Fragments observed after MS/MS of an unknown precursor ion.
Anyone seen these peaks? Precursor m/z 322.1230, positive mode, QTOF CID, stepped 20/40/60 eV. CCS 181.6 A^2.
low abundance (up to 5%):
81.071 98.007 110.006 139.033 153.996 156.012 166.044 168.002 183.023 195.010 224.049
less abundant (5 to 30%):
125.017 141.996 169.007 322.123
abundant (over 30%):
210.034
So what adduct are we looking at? [M+H]+
Uncharged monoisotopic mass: 321.1147
What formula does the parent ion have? C15H20N3O3S+
What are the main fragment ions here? 210.034 C8H8N3O2S+; 166.044 C7H8N3S+; 141.996 C5H4NO2S+; 98.007 C4H4NS+
How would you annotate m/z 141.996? C5H4NO2S+
Going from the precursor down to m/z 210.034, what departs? C7H12O
Formula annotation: C15H19N3O3S
double_bond_equivalents: 8
Functional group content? ester, methoxy, pyrazole, thiazole
Report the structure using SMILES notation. COC1CCCCC1OC(=O)c1cnc(-c2cnn(C)c2)s1
